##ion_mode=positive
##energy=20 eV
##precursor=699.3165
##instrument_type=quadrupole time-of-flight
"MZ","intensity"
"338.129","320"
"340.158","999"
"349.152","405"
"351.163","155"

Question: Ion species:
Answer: [2M+H]+
Question: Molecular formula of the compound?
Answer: C19H19N5O2
Question: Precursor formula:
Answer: C38H39N10O4+
Question: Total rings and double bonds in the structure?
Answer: 13
